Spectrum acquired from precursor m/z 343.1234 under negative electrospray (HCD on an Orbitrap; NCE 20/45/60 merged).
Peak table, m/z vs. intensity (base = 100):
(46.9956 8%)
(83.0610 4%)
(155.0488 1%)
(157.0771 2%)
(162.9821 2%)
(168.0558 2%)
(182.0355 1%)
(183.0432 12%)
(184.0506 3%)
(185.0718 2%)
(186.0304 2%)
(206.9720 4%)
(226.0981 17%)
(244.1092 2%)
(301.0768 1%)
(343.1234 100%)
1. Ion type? [M-H]-
2. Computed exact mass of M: 344.1307
3. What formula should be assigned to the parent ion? C17H19N4O2S-
4. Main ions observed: 226.0981 C13H12N3O-; 183.0432 C10H5N3O-; 46.9956 CH3S-
5. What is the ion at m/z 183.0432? C10H5N3O-
6. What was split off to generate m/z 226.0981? C4H7NOS
7. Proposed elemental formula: C17H20N4O2S
8. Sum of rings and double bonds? 10
9. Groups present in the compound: amide; thioether; pyridine; furan; pyrazole
10. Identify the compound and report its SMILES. CSCCNC(=O)c1cc(-c2ccco2)nc2c1cnn2C(C)C
